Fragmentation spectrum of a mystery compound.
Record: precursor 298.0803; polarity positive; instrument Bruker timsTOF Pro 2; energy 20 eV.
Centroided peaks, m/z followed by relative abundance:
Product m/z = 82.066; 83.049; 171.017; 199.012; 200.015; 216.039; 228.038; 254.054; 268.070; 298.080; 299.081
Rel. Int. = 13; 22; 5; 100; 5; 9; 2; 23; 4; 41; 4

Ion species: [M+H]+
Formula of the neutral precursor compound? C13H10F3N3O2
Structural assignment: N#Cc1cc(C(=O)N2C3COCC2C3)cnc1C(F)(F)F
